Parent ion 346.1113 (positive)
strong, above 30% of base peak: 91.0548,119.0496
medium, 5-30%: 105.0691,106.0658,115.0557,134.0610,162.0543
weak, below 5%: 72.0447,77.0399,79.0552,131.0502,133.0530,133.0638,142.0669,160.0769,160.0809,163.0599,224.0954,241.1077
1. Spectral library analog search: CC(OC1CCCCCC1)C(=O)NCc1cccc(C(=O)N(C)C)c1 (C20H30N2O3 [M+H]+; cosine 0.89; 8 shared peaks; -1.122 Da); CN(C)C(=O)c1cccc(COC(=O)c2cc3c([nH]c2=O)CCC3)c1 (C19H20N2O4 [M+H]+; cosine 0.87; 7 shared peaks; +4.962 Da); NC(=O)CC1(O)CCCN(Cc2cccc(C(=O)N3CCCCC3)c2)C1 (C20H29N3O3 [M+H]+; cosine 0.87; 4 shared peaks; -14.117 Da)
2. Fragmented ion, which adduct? [M+H]+
3. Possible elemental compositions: C18H19NO4S (+1.6 ppm), C14H18F2N3O3P (-3.9 ppm), C8H21Cl2N9S (+6.5 ppm), C11H24NO7PS (+8.4 ppm); 76 CHNOPSFCl formulas within 10 ppm
4. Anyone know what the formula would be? C18H19NO4S
5. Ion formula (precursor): C18H20NO4S+
6. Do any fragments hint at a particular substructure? 91.0548 = benzyl/tropylium; 77.0399 = phenyl
7. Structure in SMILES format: c1cc(C2CC2)ccc1S(=O)(=O)NCC(C(=O)O)c1ccccc1
8. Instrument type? Bruker timsTOF Pro 2
9. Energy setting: 60 eV
10. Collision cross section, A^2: 266.4
